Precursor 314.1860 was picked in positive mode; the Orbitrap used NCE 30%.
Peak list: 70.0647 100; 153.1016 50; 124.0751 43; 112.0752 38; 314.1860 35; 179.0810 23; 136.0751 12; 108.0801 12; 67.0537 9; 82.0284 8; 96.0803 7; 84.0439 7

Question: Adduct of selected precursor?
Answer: [M+H]+
Question: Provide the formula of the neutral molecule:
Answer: C18H23N3O2
Question: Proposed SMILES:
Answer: Cc1cc(C)c(NC(=O)N2CCCC2c2cc(C)no2)c(C)c1
